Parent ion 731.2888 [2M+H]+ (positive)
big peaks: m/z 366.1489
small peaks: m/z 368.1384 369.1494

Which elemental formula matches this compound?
C17H23N3O4S
MS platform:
Bruker timsTOF Pro 2
Collision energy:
20 eV
Collision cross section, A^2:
267.2
